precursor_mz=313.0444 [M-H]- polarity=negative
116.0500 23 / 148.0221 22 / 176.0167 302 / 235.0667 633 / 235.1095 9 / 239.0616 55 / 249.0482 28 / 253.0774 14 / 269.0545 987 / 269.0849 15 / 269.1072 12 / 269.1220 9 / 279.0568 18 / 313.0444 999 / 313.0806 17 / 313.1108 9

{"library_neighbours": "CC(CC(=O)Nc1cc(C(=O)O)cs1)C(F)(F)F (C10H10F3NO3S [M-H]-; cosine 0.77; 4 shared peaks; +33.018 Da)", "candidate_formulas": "C11H11F5N2OS (+1.4 ppm), C9H8F2N8OS (+2.2 ppm), C16H11FN2O2S (-2.7 ppm); 45 CHNOPSFCl formulas within 5 ppm", "formula": "C16H11FN2O2S", "rdbe": "12", "groups": "lactam, thioether, benzene ring, aryl fluoride", "smiles": "O=C1CSC2(C(=O)Nc3ccccc32)N1c1cccc(F)c1", "instrument": "Orbitrap ID-X", "collision_energy": "NCE 20"}
